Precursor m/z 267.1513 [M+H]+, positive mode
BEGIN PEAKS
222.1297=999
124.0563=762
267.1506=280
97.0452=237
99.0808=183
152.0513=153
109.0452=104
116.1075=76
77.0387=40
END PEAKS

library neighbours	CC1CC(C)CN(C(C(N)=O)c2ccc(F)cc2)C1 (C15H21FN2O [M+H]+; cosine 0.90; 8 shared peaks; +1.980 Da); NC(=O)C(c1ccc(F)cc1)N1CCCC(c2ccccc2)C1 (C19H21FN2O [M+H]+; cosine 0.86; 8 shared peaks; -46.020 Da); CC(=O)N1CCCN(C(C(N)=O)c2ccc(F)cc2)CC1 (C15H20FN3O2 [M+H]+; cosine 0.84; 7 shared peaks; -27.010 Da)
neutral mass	266.1431
candidate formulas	C12H24FO3P (-2.6 ppm), C14H19FN2O2 (+3.6 ppm), C7H16F2N8O (+9.4 ppm); 13 CHNOPSFCl formulas within 10 ppm
formula	C14H19FN2O2
diagnostic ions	109.0452 = fluorobenzyl, 77.0387 = phenyl
groups	amide; secondary amine; benzene ring; aryl fluoride
smiles	CC(NC(C(N)=O)c1ccc(F)cc1)C1CCCO1
instrument	Bruker timsTOF Pro 2
collision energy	stepped 20/40/60 eV
ccs	158.9
